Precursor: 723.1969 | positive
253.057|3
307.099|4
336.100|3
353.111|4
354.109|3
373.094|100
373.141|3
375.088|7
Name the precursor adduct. [2M+Na]+. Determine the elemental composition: C17H19ClN2O4. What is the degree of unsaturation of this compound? 9. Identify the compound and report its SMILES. O=C(O)C1CCN(C(=O)C2CCN(c3ccc(Cl)cc3)C2=O)CC1. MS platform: Bruker timsTOF Pro 2. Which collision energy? 60 eV. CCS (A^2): 243.2.
